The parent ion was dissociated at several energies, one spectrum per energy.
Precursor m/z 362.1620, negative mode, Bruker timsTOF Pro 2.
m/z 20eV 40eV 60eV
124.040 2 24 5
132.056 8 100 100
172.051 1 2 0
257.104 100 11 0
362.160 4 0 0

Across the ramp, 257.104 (C13H13N4O2-) is the base peak at the low end and 132.056 (C7H6N3-) at the high end.
1. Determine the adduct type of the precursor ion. [M-H]-
2. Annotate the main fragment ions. 257.104 C13H13N4O2-, 132.056 C7H6N3-, 124.040 C6H6NO2-
3. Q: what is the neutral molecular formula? C20H21N5O2
4. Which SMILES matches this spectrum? O=C(CNC(=O)C1CC1)Nc1nc2ccccc2n1CCc1ccccn1
5. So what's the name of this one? 2-(cyclopropylformamido)-N-{1-[2-(pyridin-2-yl)ethyl]-1H-1,3-benzodiazol-2-yl}acetamide
